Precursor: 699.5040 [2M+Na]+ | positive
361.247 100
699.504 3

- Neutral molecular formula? C19H34N2O3
- MS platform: Bruker timsTOF Pro 2
- Which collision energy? stepped 20/40/60 eV
- Collision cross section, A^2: 255.3
